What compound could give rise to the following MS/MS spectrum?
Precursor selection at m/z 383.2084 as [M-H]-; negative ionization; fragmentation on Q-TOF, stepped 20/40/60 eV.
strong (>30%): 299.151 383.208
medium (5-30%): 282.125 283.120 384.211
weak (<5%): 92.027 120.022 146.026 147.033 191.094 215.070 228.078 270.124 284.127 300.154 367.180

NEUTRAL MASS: 384.2161
FORMULA: C21H28N4O3
RDBE: 10
SMILES: COc1ccc(C(=O)Nc2c[nH]nc2C2CCCN(C(=O)CC(C)C)C2)cc1
NAME: 4-methoxy-N-{3-[1-(3-methylbutanoyl)piperidin-3-yl]-1H-pyrazol-4-yl}benzamide
